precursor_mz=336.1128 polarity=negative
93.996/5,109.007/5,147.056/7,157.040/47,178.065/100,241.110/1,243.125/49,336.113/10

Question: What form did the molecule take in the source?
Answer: [M-H]-
Question: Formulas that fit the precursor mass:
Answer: C11H17F2N5O5 (+0.9 ppm), C13H21ClFN3O4 (-1.1 ppm), C14H19N5O3S (-2.3 ppm), C14H16FN5O4 (+4.3 ppm); 30 CHNOPSFCl formulas within 5 ppm
Question: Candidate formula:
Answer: C14H19N5O3S
Question: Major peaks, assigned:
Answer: 243.125 C13H15N4O-; 178.065 C5H12N3O2S-; 109.007 CH5N2O2S-; 93.996 CH4NO2S-
Question: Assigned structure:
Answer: c1cnc2[nH]cc(CC(=O)N3CCN(S(=O)(=O)NC)CC3)c2c1
Question: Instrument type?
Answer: Orbitrap ID-X
Question: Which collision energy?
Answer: 30% (normalized)
